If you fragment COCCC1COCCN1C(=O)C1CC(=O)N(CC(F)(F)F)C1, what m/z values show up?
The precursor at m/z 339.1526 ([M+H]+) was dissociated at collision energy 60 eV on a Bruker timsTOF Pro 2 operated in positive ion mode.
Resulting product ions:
-----
166.048 -> I=34 (C6H7F3NO+)
146.041 -> I=34 (C6H6F2NO+)
140.071 -> I=14 (C7H10NO2+)
138.053 -> I=36 (C5H7F3N+)
112.037 -> I=19 (C3H5F3N+)
110.021 -> I=52 (C3H3F3N+)
96.044 -> I=12 (C5H6NO+)
86.060 -> I=100 (C4H8NO+)
-----
Ion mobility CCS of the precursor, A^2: 168.5
